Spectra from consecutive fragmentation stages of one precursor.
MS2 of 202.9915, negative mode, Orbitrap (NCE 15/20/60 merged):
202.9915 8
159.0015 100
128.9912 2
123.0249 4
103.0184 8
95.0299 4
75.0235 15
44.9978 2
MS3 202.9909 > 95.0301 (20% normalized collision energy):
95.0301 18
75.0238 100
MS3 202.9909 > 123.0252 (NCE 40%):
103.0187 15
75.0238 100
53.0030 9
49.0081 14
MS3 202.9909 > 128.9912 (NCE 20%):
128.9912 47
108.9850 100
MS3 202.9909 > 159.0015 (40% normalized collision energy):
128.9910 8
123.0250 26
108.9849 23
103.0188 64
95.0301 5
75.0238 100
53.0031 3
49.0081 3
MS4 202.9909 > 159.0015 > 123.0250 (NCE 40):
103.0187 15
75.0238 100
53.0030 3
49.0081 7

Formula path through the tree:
C8H5ClFO3- -(C2HClO3)-> C6H4F-
C8H5ClFO3- -(CHClO2)-> C7H4FO-
C8H5ClFO3- -(C2H2O3)-> C6H3ClF-
C8H5ClFO3- -(CO2)-> C7H5ClFO- -(ClH)-> C7H4FO-
ADDUCT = [M-H]-
FORMULA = C8H6ClFO3
SMILES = O=C(O)C(O)c1ccc(Cl)cc1F
